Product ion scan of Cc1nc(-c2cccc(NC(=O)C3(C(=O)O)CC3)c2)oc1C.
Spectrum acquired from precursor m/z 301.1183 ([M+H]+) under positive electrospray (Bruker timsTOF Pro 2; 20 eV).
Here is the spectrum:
113.024  4.2
189.103  44.5
257.129  72.5
283.108  19.6
301.119  100.0
